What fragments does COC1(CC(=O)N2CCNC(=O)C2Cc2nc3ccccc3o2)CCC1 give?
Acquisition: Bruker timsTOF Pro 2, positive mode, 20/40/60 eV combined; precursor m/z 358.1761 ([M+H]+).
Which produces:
{"moz": [95.050,134.061,144.045,172.040,215.082,232.109,326.151,358.177],
 "I": [25,66,16,49,11,79,100,37],
 "ann": ["C6H7O+","C8H8NO+","C9H6NO+","C10H6NO2+","C12H11N2O2+","C12H14N3O2+","C18H20N3O3+","C19H24N3O4+"]}
